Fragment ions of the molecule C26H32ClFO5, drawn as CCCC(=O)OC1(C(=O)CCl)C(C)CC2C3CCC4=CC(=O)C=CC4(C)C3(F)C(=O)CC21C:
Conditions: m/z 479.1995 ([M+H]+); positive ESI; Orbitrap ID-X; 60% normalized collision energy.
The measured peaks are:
mass  RA
159.0807  100
251.1437  81
147.0803  69
266.1669  50
76.9786  43
71.0490  42
121.0647  42
171.0800  42
